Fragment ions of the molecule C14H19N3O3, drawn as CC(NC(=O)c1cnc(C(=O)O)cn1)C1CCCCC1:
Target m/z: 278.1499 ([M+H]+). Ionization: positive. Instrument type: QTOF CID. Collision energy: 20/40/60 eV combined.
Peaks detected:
above 30% of base peak: 168.041 [C6H6N3O3+], 123.020 [C5H3N2O2+], 111.118 [C8H15+]
5-30%: 278.150 [C14H20N3O3+], 151.015 [C6H3N2O3+], 150.030 [C6H4N3O2+], 122.036 [C5H4N3O+], 95.025 [C4H3N2O+], 69.071 [C5H9+]
below 5%: 169.025
Collision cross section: 170.1
